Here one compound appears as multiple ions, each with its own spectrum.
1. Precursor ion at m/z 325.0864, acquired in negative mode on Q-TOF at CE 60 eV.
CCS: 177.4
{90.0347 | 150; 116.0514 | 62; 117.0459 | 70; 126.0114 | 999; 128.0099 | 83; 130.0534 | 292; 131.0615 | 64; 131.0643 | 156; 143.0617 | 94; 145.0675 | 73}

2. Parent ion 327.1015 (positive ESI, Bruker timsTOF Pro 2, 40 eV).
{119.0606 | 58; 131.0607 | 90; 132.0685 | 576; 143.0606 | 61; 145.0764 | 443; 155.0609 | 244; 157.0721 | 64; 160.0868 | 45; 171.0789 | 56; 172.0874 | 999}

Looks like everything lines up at 326.0937 from 325.0864 as [M-H]-; 326.0942 from 327.1015 as [M+H]+ neutral.
Formula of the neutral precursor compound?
C17H15ClN4O
Interpreted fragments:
from the [M+H]+ precursor, 172.0874 C10H10N3+; 155.0609 C10H7N2+; 145.0764 C9H9N2+; 132.0685 C8H8N2+; 131.0607 C8H7N2+
Name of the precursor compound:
N-(3-chlorophenyl)-2-{[2-(1H-pyrazol-1-yl)phenyl]amino}acetamide
Structure, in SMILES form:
c1cnn(-c2ccccc2NCC(=O)Nc2cccc(Cl)c2)c1
